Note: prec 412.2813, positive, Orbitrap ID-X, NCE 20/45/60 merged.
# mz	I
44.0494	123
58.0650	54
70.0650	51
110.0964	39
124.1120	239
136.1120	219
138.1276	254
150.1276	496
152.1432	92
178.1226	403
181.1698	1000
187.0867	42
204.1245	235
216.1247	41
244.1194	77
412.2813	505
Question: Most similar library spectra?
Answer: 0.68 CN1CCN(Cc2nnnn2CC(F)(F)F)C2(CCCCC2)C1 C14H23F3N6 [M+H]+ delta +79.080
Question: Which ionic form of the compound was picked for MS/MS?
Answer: [M+H]+
Question: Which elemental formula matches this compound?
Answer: C22H33N7O
Question: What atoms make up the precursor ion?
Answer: C22H34N7O+
Question: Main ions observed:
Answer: 204.1245 C10H14N5+; 181.1698 C11H21N2+; 178.1226 C11H16NO+; 150.1276 C10H16N+; 138.1276 C9H16N+; 136.1120 C9H14N+; 124.1120 C8H14N+; 44.0494 C2H6N+
Question: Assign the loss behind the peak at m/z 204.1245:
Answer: C12H20N2O
Question: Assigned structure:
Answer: Cc1cc(C)nc(-n2nc(C)cc2NC(=O)CN2CCCC3(CCN(C)CC3)C2)n1
